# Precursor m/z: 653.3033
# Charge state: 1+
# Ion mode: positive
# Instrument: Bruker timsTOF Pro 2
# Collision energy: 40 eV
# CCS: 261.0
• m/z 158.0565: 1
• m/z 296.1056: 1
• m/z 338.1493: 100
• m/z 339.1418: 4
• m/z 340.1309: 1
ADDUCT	[2M+Na]+
FORMULA	C17H21N3O3
RDBE	9
SMILES	Cc1cc(C2CCCN2C(=O)c2ccc(OC(C)C)nc2)on1
NAME	5-[2-(3-methyl-1,2-oxazol-5-yl)pyrrolidine-1-carbonyl]-2-(propan-2-yloxy)pyridine
